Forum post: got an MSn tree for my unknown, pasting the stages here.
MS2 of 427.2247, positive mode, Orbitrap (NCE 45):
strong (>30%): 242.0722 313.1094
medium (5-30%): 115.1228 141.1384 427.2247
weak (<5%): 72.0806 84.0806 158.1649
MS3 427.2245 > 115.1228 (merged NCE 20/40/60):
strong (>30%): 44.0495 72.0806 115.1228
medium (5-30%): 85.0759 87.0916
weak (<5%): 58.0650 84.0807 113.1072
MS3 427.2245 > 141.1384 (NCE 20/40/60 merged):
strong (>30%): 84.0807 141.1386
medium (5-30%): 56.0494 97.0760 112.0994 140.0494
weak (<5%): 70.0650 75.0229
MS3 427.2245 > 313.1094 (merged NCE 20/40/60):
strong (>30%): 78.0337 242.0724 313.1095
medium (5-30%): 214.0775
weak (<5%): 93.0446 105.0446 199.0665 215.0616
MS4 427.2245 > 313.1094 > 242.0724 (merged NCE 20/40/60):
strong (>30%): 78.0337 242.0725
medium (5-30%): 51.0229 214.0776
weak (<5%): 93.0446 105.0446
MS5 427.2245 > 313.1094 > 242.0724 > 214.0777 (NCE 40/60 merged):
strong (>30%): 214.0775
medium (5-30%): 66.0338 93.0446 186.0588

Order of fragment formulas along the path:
C22H28FN6O2+ -(C16H13FN4O2)-> C6H15N2+
C22H28FN6O2+ -(C14H11FN4O2)-> C8H17N2+
C22H28FN6O2+ -(C6H14N2)-> C16H14FN4O2+ -(C3H5NO)-> C13H9FN3O+ -(CO)-> C12H9FN3+
{"adduct": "[M+H]+", "formula": "C22H27FN6O2", "name": "N-[2-(4-ETHYLPIPERAZIN-1-YL)ETHYL]-2-[3-(4-FLUOROPHENYL)-2-OXO-1H,2H,3H-IMIDAZO[4,5-B]PYRIDIN-1-YL]ACETAMIDE", "smiles": "CCN1CCN(CCNC(=O)Cn2c(=O)n(-c3ccc(F)cc3)c3ncccc32)CC1"}
